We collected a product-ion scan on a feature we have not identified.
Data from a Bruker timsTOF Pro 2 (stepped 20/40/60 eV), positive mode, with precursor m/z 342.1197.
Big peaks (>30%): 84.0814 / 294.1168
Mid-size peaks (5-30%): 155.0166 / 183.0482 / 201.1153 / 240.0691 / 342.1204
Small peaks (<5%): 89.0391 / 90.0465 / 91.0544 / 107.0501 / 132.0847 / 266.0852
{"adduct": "[M+H]+", "formula": "C16H23NO3S2", "smiles": "CCS(=O)(=O)c1cccc(CC(=O)N2CCCC2CSC)c1"}
